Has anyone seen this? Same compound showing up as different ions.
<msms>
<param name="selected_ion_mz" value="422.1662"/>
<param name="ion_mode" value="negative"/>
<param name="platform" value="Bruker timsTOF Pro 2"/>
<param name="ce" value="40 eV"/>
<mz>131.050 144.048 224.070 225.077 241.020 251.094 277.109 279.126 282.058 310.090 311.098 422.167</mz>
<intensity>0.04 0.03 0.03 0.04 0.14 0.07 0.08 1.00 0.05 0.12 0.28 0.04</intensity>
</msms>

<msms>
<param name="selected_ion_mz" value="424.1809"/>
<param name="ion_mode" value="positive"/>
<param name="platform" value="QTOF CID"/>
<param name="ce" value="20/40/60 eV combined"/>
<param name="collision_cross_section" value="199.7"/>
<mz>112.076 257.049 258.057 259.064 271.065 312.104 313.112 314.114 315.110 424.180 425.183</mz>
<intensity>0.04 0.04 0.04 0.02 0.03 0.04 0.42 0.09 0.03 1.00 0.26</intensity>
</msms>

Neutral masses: 423.1735 from 422.1662 as [M-H]-; 423.1736 from 424.1809 as [M+H]+.
Elemental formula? C22H25N5O2S. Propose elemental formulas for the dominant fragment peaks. from the [M-H]- precursor, 311.098 C16H15N4OS-; 279.126 C16H15N4O-; 277.109 C16H13N4O-; 251.094 C14H11N4O-; 241.020 C11H5N4OS-. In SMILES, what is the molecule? c12nc(SCC3CCC(=O)NC3)n3c(c-1c(=O)n(-c1ccccc1)n2)CCCCC3.
